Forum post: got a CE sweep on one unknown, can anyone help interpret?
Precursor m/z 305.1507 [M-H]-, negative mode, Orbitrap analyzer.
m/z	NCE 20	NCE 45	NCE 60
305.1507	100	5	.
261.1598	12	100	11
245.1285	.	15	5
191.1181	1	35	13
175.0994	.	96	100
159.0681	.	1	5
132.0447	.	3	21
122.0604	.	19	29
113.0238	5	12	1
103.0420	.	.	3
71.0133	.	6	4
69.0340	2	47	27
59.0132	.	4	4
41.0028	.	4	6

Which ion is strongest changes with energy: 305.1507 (C16H21N2O4-) at the low end, 175.0994 (C11H13NO-) at the high end.
Fragments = 261.1598 C15H21N2O2-; 245.1285 C14H17N2O2-; 191.1181 C11H15N2O-; 175.0994 C11H13NO-; 132.0447 C8H6NO-; 122.0604 C7H8NO-; 113.0238 C5H5O3-; 69.0340 C4H5O-
Formula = C16H22N2O4
Smiles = O=C(O)CCCC(=O)Nc1ccc(CN2CCOCC2)cc1
Name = 5-{[4-(morpholin-4-ylmethyl)phenyl]amino}-5-oxopentanoic acid
